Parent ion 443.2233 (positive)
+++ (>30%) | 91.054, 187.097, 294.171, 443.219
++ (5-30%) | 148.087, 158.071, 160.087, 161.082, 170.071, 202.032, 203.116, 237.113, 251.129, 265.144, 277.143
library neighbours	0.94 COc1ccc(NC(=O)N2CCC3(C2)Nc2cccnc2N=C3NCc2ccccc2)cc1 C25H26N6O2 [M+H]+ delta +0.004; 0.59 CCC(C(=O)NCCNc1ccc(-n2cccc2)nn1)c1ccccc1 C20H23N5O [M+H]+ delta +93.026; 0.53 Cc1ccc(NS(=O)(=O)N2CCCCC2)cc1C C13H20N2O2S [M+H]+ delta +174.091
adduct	[M+H]+
formula	C27H27FN4O
fragments	170.071 C10H8N3+, 160.087 C9H10N3+, 91.054 C7H7+
diagnostic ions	91.054 = benzyl/tropylium
rdbe	16
smiles	O=C(CCc1cn(Cc2ccccc2F)c2ccccc12)N1CCN(c2ccccn2)CC1
name	3-{1-[(2-FLUOROPHENYL)METHYL]-1H-INDOL-3-YL}-1-[4-(PYRIDIN-2-YL)PIPERAZIN-1-YL]PROPAN-1-ONE
instrument	Orbitrap ID-X
collision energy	merged NCE 20/45/60
